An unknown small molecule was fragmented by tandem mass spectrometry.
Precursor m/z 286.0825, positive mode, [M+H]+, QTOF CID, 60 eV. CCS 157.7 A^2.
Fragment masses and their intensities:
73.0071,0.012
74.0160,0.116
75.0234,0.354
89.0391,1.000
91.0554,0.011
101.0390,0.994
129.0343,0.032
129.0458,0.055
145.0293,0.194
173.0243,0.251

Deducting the [M+H]+ adduct from the precursor gives 286.0825 - 1.0073 = 285.0752 Da.
The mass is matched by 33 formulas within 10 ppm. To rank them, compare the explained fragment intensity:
C14H11N3O4 +0.9 ppm, 100%
C11H12FN3O5 -3.1 ppm, 100%
C9H12ClN7O2 +3.9 ppm, 100%
C8H12N7O3P +4.6 ppm, 100%
Tied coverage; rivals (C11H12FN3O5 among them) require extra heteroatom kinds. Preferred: C14H11N3O4, +0.9 ppm, RDBE 11.
The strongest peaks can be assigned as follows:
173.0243 C10H5O3+, loss of C4H7N3O
145.0293 C9H5O2+, loss of C5H7N3O2
129.0343 C9H5O+, loss of C5H7N3O3
101.0390 C8H5+, loss of C6H7N3O4
For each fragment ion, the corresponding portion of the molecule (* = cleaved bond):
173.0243 *C(=O)c1cc2ccccc2oc1=O
145.0293 *c1cc2ccccc2oc1=O
Verdict: CCc1nonc1NC(=O)c1cc2ccccc2oc1=O (formula C14H11N3O4).
